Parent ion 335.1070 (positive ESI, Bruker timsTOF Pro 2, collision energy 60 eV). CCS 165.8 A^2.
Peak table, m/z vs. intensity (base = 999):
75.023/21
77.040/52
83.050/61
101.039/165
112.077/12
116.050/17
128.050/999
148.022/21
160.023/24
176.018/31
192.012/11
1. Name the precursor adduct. [M+H]+
2. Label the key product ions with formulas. 128.050 C9H6N+, 83.050 C5H7O+, 77.040 C6H5+
3. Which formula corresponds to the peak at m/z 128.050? C9H6N+
4. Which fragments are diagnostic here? 77.040 = phenyl
5. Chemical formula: C16H18N2O4S
6. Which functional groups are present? sulfonamide; benzene ring; pyridine; morpholine
7. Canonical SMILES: O=S(=O)(c1cccc2cccnc12)N1CCOCC12CCOC2
